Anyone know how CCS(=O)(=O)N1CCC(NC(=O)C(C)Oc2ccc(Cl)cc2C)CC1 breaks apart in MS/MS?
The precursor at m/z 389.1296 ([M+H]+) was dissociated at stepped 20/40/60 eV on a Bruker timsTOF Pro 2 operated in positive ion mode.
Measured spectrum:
- s over 30%: 84.081, 169.042, 176.075, 247.112, 389.131
- m 5 to 30%: 122.027, 125.016, 193.101
